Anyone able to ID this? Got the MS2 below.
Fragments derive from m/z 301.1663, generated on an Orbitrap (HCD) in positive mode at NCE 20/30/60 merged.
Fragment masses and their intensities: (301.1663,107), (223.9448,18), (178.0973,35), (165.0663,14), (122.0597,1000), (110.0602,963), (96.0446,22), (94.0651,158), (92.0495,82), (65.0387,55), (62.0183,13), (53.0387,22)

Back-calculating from [M+H]+, 301.1663 - 1.0073 yields a neutral mass of 300.1590 Da.
Searched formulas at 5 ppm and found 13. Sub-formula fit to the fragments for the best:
C16H20N4O2 +1.3 ppm, 99%
C13H21FN4O3 -2.5 ppm, 99%
C14H25N2O3P -4.2 ppm, 97%
C15H25ClN2O2 -4.8 ppm, 97%
Tie-break: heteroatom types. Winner C16H20N4O2 (+1.3 ppm, RDBE 9); runner-up C13H21FN4O3 needs more element kinds.
MS2 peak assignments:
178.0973 C9H12N3O+, loss of C7H9NO
122.0597 C7H8NO+, loss of C9H13N3O
110.0602 C6H8NO+, loss of C10H13N3O
94.0651 C6H8N+, loss of C10H13N3O2
92.0495 C6H6N+, loss of C10H15N3O2
Substructures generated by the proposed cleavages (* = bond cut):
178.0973 *N(C)C(=O)c1n[nH]c2c1CCCC2
122.0597 *Cc1cccnc1OC
110.0602 *c1cccnc1OC
94.0651 *Cc1cccnc1*
The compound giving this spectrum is N-[(2-METHOXYPYRIDIN-3-YL)METHYL]-N-METHYL-4,5,6,7-TETRAHYDRO-1H-INDAZOLE-3-CARBOXAMIDE, C16H20N4O2, SMILES COc1ncccc1CN(C)C(=O)c1n[nH]c2c1CCCC2.
